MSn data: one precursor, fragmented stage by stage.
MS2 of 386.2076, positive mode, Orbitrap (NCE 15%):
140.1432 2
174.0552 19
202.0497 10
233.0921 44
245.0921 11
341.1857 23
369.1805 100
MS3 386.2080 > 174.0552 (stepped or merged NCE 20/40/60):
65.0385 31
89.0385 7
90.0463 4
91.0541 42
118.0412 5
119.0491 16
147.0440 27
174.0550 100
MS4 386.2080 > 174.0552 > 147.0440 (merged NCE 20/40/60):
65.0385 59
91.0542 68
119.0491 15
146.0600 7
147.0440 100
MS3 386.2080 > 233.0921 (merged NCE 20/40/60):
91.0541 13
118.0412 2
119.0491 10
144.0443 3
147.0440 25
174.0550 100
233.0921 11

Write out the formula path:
C21H28N3O4+ -(C11H20N2O2)-> C10H8NO2+ -(CHN)-> C9H7O2+
C21H28N3O4+ -(C9H15NO)-> C12H13N2O3+
What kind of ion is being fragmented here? [M+H]+. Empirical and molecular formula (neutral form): C21H27N3O4. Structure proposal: Cc1ccc2c(c1)C(=O)N(CC(=O)N(CCC1CCCCC1)CC(N)=O)C2=O.
